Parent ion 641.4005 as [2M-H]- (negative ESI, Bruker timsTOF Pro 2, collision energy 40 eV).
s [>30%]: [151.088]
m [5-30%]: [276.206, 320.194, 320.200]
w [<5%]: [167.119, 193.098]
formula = C17H27N3O3
precursor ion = C34H53N6O6-
fragments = 320.200 C17H26N3O3-; 276.206 C16H26N3O-; 151.088 C8H11N2O-
smiles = CC1CC(C(=O)O)CC(C)N1Cc1noc(C2CCCCC2)n1
